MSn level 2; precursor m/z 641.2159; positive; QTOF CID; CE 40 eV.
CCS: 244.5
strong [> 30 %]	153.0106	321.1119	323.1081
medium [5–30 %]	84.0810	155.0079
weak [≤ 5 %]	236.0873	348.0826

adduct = [2M+H]+
formula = C15H17ClN4O2
rdbe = 9
name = 5-[1-(2-chloro-4-methylbenzoyl)piperidin-2-yl]-2,3-dihydro-1H-1,2,4-triazol-3-one
smiles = Cc1ccc(C(=O)N2CCCCC2c2nc(=O)[nH][nH]2)c(Cl)c1
